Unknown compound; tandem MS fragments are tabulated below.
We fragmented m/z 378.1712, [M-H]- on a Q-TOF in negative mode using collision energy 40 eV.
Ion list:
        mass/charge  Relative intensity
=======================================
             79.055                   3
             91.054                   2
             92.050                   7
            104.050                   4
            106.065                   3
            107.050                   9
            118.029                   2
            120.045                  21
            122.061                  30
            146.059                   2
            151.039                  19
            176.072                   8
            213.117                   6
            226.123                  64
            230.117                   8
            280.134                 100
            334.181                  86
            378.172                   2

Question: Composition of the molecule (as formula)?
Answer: C23H25NO4
Question: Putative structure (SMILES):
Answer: C(=O)(Nc1cccc(COCCc2ccccc2)c1)C1CC2(C1)CC2C(=O)O
